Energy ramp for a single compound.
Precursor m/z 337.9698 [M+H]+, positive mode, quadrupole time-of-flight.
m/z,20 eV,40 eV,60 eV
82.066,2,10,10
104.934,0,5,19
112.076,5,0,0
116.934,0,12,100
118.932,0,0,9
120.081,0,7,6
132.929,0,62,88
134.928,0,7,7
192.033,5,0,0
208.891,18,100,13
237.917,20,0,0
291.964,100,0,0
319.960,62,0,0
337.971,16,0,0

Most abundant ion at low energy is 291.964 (C9H11BrNO3S+); at high energy it is 116.934 (C3H2Br+).
Which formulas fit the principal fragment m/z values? 319.960 C10H11BrNO4S+, 291.964 C9H11BrNO3S+, 237.917 C5H5BrNO3S+, 208.891 C4H2BrO3S+, 116.934 C3H2Br+, 82.066 C5H8N+. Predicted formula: C10H12BrNO5S. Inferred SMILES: O=C(O)C1CCN(S(=O)(=O)c2ccc(Br)o2)CC1. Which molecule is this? 1-[(5-bromofuran-2-yl)sulfonyl]piperidine-4-carboxylic acid.
